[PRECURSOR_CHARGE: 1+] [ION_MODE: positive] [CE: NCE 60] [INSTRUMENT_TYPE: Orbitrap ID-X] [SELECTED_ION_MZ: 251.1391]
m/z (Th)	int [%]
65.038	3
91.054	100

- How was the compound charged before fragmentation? [M+H]+
- Molecular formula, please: C13H18N2O3
- For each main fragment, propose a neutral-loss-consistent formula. 91.054 C7H7+
- Propose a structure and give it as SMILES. O=C(OCc1ccccc1)N1CCNCC1CO
